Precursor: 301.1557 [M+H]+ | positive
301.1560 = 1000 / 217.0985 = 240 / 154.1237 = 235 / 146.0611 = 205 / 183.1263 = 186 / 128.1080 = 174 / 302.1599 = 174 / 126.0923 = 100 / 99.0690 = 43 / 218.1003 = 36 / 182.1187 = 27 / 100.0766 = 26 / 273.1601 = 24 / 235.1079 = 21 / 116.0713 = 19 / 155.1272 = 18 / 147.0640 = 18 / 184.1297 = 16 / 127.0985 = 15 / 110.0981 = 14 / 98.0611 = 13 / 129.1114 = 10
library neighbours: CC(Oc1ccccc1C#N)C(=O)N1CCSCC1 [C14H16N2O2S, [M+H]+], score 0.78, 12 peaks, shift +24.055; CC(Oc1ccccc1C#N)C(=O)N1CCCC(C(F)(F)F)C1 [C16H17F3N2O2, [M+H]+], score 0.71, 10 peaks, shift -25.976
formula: C17H20N2O3
precursor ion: C17H21N2O3+
fragments: 217.0985 C12H13N2O2+, 183.1263 C10H17NO2+, 154.1237 C9H16NO+, 146.0611 C9H8NO+, 128.1080 C7H14NO+, 126.0923 C7H12NO+, 99.0690 C5H9NO+
smiles: CC(Oc1ccccc1C#N)C(=O)N1CCOC2CCCC21
instrument: Bruker timsTOF Pro 2
collision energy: 20 eV
ccs: 165.9
